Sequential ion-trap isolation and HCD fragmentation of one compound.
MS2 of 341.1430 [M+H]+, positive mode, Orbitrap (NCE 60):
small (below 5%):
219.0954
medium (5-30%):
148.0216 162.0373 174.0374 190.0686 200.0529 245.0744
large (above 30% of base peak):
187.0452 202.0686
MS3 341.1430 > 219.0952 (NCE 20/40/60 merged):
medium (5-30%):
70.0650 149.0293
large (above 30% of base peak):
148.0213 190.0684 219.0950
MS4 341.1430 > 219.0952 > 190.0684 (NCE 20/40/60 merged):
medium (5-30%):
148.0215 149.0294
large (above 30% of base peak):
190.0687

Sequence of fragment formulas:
C18H21N4OS+ -(C6H6N2O)-> C12H15N2S+ -(CH3N)-> C11H12NS+
Elemental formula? C18H20N4OS
Structure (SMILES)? n1ccn(CCC(=O)N2CCCC(c3nc4ccccc4s3)C2)c1
